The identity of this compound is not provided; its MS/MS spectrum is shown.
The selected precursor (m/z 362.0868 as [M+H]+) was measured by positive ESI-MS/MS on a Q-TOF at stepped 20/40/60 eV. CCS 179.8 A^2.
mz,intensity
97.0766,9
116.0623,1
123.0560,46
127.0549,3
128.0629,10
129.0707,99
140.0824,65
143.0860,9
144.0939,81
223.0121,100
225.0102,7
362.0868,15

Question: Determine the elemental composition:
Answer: C17H20BrN3O
Question: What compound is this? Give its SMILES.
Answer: Cc1c(C(=O)NC2CCCCc3cc(Br)ccc32)cnn1C
